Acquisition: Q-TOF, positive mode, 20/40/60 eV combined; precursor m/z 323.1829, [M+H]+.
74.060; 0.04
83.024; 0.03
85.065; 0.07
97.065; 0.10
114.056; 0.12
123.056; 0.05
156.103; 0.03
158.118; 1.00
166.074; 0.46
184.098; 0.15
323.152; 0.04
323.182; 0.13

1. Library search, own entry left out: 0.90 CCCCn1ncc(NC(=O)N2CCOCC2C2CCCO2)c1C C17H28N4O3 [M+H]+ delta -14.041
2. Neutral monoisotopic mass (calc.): 322.1753
3. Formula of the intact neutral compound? C14H22N6O3
4. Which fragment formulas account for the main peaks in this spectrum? 184.098 C9H14NO3+, 166.074 C6H8N5O+, 158.118 C8H16NO2+, 114.056 C5H8NO2+, 97.065 C6H9O+
5. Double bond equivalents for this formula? 7
6. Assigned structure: O=C(NCc1nnnn1C1CC1)N1CCOC(C2CCCO2)C1
